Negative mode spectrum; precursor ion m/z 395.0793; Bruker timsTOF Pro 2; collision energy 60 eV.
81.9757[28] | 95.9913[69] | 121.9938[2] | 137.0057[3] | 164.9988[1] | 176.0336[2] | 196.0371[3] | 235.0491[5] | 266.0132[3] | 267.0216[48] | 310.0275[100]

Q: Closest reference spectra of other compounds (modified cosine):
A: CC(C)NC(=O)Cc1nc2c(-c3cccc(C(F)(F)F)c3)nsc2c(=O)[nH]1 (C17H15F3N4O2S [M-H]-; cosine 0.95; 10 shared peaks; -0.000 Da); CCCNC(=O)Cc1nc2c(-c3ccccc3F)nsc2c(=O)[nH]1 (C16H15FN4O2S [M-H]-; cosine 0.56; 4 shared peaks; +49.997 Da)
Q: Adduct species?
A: [M-H]-
Q: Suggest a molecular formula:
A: C17H15F3N4O2S
Q: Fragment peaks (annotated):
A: 310.0275 C13H7F3N3OS-
Q: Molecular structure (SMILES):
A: CCCNC(=O)Cc1nc2c(-c3cccc(C(F)(F)F)c3)nsc2c(=O)[nH]1
